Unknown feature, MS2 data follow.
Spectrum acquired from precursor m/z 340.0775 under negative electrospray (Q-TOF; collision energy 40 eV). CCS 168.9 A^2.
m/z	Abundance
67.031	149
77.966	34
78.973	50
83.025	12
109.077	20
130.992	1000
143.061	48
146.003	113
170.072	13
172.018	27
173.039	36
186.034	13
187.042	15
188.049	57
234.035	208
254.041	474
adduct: [M-H]-
neutral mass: 341.0846
precursor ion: C14H15FN3O4S-
fragments: 254.041 C10H9FN3O2S-; 146.003 C3H4N3O2S-; 130.992 C3H3N2O2S-
formula: C14H16FN3O4S
rdbe: 8
groups: carboxylic acid; sulfonamide; benzene ring; imidazole; aryl fluoride
smiles: CC(C)n1cnc(S(=O)(=O)NCc2cc(C(=O)O)ccc2F)c1
name: 4-fluoro-3-{[1-(propan-2-yl)-1H-imidazole-4-sulfonamido]methyl}benzoic acid
